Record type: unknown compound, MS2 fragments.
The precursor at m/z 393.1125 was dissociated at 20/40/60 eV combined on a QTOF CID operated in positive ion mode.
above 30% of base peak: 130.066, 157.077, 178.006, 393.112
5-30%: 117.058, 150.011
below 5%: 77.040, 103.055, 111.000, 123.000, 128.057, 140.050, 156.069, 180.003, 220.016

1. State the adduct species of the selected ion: [M+H]+
2. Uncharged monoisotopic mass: 392.1040
3. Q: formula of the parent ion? C21H18ClN4O2+
4. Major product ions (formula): 178.006 C9H5ClNO+; 157.077 C10H9N2+; 130.066 C9H8N+
5. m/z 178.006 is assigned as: C9H5ClNO+
6. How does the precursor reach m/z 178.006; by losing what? C12H13N3O
7. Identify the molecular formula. C21H17ClN4O2
8. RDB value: 15
9. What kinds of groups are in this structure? amide, benzene ring, pyrazole, aryl chloride
10. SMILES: C(NC(=O)c1c(-c2ccccc2Cl)noc1C)c1ccccc1-n1cccn1
